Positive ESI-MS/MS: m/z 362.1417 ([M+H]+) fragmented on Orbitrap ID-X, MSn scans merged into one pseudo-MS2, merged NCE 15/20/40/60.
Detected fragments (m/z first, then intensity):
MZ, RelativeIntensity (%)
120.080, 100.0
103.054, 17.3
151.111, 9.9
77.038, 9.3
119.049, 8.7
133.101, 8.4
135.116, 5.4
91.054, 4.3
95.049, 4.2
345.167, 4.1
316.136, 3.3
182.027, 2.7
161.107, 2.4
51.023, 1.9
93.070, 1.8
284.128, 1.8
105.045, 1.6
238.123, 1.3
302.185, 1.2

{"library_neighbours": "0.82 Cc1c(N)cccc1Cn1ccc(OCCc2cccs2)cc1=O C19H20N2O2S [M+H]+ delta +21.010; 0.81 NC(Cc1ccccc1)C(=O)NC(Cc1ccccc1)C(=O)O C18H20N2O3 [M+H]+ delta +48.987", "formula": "C19H23NO4S", "fragments": "316.136 C18H22NO2S+, 135.116 C10H15+, 133.101 C10H13+, 120.080 C8H10N+, 119.049 C8H7O+, 103.054 C8H7+, 91.054 C7H7+, 77.038 C6H5+", "smiles": "Cc1cc(C)c(C)c(S(=O)(=O)NC(Cc2ccccc2)C(=O)O)c1C"}
